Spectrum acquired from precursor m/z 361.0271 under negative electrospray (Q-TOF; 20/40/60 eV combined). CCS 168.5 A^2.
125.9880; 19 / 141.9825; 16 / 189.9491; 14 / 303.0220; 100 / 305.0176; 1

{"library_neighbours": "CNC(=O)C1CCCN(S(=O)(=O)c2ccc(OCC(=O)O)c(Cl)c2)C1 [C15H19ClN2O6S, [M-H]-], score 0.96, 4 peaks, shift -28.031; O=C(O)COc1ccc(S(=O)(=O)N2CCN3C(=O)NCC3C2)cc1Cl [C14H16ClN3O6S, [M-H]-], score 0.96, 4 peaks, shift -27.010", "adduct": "[M-H]-", "neutral_mass": "362.0339", "candidate_formulas": "C13H15ClN2O6S (+1.2 ppm), C16H14ClF3O2S (-3.1 ppm), C7H15F4N2O6PS (+5.3 ppm), C24H7FO3 (-9.8 ppm); 174 CHNOPSFCl formulas within 10 ppm", "formula": "C13H15ClN2O6S", "smiles": "CC1CN(S(=O)(=O)c2ccc(OCC(=O)O)c(Cl)c2)CC(=O)N1"}
